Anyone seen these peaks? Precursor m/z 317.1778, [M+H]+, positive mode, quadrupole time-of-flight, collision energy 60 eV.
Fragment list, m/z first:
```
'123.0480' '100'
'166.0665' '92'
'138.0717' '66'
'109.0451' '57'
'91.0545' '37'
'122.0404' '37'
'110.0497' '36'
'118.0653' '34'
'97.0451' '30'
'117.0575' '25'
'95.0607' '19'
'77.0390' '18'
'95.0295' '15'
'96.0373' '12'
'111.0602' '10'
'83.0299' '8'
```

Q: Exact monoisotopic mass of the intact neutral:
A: 316.1699
Q: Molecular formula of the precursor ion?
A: C17H22FN4O+
Q: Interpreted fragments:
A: 166.0665 C9H9FNO+, 138.0717 C8H9FN+, 123.0480 C7H6FN+, 122.0404 C7H5FN+, 118.0653 C8H8N+, 109.0451 C7H6F+, 97.0451 C6H6F+, 95.0607 C5H7N2+
Q: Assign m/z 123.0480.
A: C7H6FN+
Q: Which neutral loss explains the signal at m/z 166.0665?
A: C8H13N3
Q: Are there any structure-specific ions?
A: 109.0451 = fluorobenzyl, 77.0390 = phenyl
Q: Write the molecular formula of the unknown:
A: C17H21FN4O
Q: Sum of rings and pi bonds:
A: 9
Q: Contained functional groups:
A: amide; aniline nitrogen; benzene ring; imidazole; aryl fluoride
Q: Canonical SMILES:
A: CN(C)c1ccc(C(=O)N(Cc2nccn2C)C2CC2)cc1F
